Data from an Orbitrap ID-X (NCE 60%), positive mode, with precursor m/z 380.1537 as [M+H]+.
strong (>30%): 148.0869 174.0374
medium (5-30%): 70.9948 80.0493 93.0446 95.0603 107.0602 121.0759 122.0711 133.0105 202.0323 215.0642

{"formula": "C20H21N5OS", "groups": "amide; benzene ring; thiazole", "smiles": "Cc1ccc(N2CC(N(C)C(=O)c3sc(-c4ccccc4)nc3C)C2)nn1"}
